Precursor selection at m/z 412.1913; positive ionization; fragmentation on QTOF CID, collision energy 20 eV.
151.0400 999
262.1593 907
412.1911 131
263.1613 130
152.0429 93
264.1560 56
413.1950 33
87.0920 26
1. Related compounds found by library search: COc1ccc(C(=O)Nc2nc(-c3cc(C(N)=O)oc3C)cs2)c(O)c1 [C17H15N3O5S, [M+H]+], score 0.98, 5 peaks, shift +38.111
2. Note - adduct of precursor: [M+H]+
3. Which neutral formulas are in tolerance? C12H26F5N7OS (+0.1 ppm), C14H28Cl2FN9 (+2.8 ppm), C19H29N3O5S (+3.0 ppm), C17H26FN7O2S (-3.0 ppm), C22H31F2NS2 (-6.3 ppm); 102 CHNOPSFCl formulas within 10 ppm
4. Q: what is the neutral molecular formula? C19H29N3O5S
5. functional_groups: amide, phenol, methoxy, sulfonamide, benzene ring, piperazine
6. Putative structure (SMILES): C1CN(C(=O)c2ccc(OC)cc2O)CCN1S(=O)(=O)N(C)C1CCCCC1
